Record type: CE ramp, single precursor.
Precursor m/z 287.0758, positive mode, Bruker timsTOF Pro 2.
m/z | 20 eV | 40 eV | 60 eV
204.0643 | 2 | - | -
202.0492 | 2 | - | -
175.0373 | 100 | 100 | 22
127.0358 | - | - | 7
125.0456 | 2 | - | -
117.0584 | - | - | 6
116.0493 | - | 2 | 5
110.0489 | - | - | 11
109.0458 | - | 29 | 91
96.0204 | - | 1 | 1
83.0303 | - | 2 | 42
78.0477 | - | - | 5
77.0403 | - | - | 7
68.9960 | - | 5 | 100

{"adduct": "[M+H]+", "fragments": "175.0373 C8H6F3O+", "formula": "C11H9F3N4O2", "smiles": "O=C(NCc1ccc(OC(F)(F)F)cc1)c1cn[nH]n1"}
